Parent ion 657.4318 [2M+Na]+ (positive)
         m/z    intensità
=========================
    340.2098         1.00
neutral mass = 317.2216
formula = C17H27N5O
precursor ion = C34H54N10NaO2+
instrument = Bruker timsTOF Pro 2
collision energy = 20/40/60 eV combined
ccs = 266.6
